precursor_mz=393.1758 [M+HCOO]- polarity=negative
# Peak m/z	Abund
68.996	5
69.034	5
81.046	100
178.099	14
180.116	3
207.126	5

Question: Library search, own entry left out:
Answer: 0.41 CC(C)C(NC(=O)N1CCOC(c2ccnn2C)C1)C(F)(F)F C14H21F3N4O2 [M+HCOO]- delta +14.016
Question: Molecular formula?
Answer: C15H23F3N4O2
Question: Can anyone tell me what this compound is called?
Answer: 4-hydroxy-N-[2-methyl-3-(2-methyl-1H-imidazol-1-yl)propyl]-4-(trifluoromethyl)piperidine-1-carboxamide
Question: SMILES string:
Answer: Cc1nccn1CC(C)CNC(=O)N1CCC(O)(C(F)(F)F)CC1
Question: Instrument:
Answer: Bruker timsTOF Pro 2
Question: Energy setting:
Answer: 60 eV
Question: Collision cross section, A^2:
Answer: 185.0
